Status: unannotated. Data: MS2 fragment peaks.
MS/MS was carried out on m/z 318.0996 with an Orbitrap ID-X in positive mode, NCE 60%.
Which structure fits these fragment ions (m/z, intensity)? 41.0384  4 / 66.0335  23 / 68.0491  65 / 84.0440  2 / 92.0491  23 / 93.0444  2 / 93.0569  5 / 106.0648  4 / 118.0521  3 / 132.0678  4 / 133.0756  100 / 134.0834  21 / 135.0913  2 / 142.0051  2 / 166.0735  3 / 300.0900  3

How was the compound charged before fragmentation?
[M+H]+
Monoisotopic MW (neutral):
317.0931
What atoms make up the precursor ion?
C16H17ClN3O2+
Fragment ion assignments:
134.0834 C8H10N2+, 133.0756 C8H9N2+, 132.0678 C8H8N2+, 93.0569 C6H7N+, 92.0491 C6H6N+
Annotate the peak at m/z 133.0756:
C8H9N2+
Which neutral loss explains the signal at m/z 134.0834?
C8H7ClNO2
Provide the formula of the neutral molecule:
C16H16ClN3O2
Equivalents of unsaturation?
10
Substructures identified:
amide; methoxy; benzene ring; pyrimidine; aryl chloride
Can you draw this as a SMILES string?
c1(NC(=O)c2cc(C)nc(C3CC3)n2)ccc(OC)c(Cl)c1
